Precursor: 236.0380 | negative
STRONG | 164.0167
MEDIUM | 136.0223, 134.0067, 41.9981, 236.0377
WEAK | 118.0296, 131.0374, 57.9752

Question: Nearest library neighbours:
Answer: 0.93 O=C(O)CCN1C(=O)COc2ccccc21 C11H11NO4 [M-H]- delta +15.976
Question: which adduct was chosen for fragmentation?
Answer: [M-H]-
Question: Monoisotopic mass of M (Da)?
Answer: 237.0460
Question: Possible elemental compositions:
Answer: C12H4FN5 (+0.9 ppm), C11H11NO3S (-2.9 ppm), C5H10F3NO6 (-3.1 ppm); 8 CHNOPSFCl formulas within 5 ppm
Question: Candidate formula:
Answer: C11H11NO3S
Question: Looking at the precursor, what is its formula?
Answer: C11H10NO3S-
Question: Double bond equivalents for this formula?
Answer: 7
Question: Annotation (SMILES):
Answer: OC(=O)CCN1C(=O)CSc2ccccc21
Question: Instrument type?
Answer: Orbitrap ID-X
Question: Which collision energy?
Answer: stepped or merged NCE 15/20/60
